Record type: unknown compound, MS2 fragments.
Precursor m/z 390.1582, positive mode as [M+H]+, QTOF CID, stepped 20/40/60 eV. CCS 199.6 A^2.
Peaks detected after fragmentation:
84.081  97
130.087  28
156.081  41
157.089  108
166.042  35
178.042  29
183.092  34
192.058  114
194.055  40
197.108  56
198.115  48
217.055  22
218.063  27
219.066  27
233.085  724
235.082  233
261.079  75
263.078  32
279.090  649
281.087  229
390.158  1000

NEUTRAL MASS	389.1506
PRECURSOR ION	C20H25ClN3O3+
FRAGMENTS	261.079 C14H14ClN2O+; 233.085 C13H14ClN2+; 198.115 C13H14N2+; 197.108 C13H13N2+; 183.092 C12H11N2+; 84.081 C5H10N+
DIAGNOSTIC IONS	84.081 = tetrahydropyridinium (piperidine type)
FORMULA	C20H24ClN3O3
RDBE	10
GROUPS	carboxylic acid; amide; benzene ring; piperidine; pyrazole; aryl chloride
SMILES	Cc1ccc(-n2nc(C)c(CC(=O)N3CCCCC3C(=O)O)c2C)cc1Cl
